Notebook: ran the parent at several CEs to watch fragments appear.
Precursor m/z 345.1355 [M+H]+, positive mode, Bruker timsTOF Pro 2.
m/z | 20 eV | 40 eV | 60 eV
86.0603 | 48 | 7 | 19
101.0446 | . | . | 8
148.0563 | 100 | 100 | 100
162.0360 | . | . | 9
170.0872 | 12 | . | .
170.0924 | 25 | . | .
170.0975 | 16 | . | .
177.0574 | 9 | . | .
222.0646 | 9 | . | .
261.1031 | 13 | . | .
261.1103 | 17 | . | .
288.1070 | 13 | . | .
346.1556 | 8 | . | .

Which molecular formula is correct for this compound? C17H17FN4O3
What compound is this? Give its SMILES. Cc1nnc(C2COCCN2C(=O)Cc2c[nH]c3ccc(F)cc23)o1
